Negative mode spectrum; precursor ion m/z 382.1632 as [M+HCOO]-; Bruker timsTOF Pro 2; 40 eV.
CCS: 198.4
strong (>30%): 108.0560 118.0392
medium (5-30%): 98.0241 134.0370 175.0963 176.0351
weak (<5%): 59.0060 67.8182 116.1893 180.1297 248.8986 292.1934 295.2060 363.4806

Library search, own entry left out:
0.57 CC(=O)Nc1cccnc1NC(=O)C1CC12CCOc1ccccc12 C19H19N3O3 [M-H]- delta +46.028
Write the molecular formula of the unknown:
C17H19N7O
What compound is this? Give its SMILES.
O=C(c1ccc2nncn2c1)N1CCCC1Cn1cc(C2CC2)nn1
What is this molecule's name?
4-cyclopropyl-1-{[(2S)-1-{[1,2,4]triazolo[4,3-a]pyridine-6-carbonyl}pyrrolidin-2-yl]methyl}-1H-1,2,3-triazole
